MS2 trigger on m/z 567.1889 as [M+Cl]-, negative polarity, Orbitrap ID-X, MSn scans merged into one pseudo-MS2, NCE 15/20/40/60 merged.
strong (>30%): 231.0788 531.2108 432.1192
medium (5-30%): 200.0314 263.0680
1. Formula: C29H27F3N6O
2. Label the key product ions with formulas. 531.2108 C29H26F3N6O-
3. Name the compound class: Benzene and substituted derivatives / Anilides
4. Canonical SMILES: Cc1ccc(C(=O)Nc2ccc(CN3CCN(C)CC3)c(C(F)(F)F)c2)cc1C#Cc1cnc2cccnn12
5. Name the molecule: Ponatinib
